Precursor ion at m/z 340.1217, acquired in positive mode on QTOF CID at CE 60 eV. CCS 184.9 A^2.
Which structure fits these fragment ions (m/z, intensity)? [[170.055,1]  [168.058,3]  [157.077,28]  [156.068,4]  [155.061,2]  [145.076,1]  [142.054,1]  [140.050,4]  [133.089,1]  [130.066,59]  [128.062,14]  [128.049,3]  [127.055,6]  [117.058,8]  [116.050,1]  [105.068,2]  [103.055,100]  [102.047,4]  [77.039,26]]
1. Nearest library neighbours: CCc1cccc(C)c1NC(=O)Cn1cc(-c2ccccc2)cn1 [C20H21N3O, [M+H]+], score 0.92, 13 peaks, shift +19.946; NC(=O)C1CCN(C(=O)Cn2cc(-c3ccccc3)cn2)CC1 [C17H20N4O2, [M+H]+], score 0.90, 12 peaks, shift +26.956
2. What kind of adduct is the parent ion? [M+H]+
3. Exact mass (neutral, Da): 339.1138
4. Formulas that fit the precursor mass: C19H18ClN3O (+1.7 ppm), C14H15F6N3 (-7.6 ppm), C9H21F3N3O5P (-7.9 ppm), C14H20F3NO3S (+8.3 ppm), C12H22F5NS2 (+9.0 ppm); 64 CHNOPSFCl formulas within 10 ppm
5. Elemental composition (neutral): C19H18ClN3O
6. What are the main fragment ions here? 157.077 C10H9N2+, 130.066 C9H8N+, 103.055 C8H7+
7. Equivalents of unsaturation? 12
8. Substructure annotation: amide, benzene ring, pyrazole, aryl chloride
9. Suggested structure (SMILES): Cc1cc(C)c(NC(=O)Cn2cc(-c3ccccc3)cn2)c(Cl)c1
